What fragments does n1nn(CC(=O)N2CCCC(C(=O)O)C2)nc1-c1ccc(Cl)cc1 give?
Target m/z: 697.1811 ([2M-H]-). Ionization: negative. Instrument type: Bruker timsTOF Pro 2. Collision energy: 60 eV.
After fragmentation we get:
128.072[24] C6H10NO2-
135.997[22]
139.088[21]
151.007[23]
154.007[7]
179.013[100] C7H4ClN4-
219.008[24] C9H4ClN4O-
248.085[37]
348.087[29] C15H15ClN5O3-
